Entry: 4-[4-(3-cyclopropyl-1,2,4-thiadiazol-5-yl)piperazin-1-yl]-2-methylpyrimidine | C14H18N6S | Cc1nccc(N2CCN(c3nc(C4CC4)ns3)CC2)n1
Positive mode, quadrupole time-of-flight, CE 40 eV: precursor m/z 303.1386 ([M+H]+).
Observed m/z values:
95.0609;18%, 100.0220;15%, 109.0766;23%, 127.0329;50%, 136.0874;100%, 162.1032;48%, 194.0751;25%, 204.1250;68%
